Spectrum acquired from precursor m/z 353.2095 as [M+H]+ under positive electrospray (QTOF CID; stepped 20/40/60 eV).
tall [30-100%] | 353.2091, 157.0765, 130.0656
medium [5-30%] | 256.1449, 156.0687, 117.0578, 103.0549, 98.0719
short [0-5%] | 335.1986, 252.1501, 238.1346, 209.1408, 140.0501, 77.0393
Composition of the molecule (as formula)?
C19H24N6O
Structural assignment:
Cn1cnnc1CC1(O)CCCN(Cc2ccnn2-c2ccccc2)C1
